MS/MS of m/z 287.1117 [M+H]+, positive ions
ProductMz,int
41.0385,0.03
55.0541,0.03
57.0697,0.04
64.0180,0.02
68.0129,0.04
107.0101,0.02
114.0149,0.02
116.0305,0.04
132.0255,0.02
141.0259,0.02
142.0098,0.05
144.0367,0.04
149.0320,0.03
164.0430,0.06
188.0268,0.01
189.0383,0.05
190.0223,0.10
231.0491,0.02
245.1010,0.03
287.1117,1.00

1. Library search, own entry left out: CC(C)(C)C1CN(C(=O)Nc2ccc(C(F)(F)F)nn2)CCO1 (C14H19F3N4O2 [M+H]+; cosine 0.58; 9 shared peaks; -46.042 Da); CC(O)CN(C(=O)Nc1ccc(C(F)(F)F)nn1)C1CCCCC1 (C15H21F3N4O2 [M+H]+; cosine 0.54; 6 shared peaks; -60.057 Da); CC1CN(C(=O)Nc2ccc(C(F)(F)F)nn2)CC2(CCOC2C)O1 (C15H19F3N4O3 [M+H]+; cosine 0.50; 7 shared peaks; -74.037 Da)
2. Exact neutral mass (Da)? 286.1041
3. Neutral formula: C12H13F3N4O
4. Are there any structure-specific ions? 57.0697 = butyl cation
5. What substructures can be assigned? lactam; trifluoromethyl
6. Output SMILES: CCC(C)C1=NN(c2ccc(C(F)(F)F)nn2)C(=O)C1
7. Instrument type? Orbitrap ID-X
8. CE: NCE 15/20/45/60 merged
